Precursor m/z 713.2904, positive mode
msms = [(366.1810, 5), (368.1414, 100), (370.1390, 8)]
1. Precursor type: [2M+Na]+
2. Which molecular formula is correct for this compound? C18H23N3O2S
3. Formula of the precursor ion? C36H46N6NaO4S2+
4. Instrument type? Bruker timsTOF Pro 2
5. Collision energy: 20 eV
6. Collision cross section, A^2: 259.9
